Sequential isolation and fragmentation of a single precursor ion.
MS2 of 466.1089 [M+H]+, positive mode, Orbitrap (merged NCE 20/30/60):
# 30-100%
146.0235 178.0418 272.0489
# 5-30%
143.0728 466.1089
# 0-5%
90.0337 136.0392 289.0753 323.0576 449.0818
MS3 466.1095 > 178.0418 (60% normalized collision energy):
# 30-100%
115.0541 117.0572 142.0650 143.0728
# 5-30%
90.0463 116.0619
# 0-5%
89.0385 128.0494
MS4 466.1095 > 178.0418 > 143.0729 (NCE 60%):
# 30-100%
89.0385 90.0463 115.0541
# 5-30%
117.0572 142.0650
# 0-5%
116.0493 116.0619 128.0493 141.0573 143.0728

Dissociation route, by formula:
C23H21ClN5O2S+ -(C13H12N4O2S)-> C10H9ClN+ -(Cl)-> C10H9N+
Question: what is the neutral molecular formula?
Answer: C23H20ClN5O2S
Question: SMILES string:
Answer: O=C(NCCc1c[nH]c2ccc(Cl)cc12)c1cccc(NC(=O)c2nnc(C3CC3)s2)c1
Question: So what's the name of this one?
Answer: N-(3-{[2-(5-CHLORO-1H-INDOL-3-YL)ETHYL]CARBAMOYL}PHENYL)-5-CYCLOPROPYL-1,3,4-THIADIAZOLE-2-CARBOXAMIDE
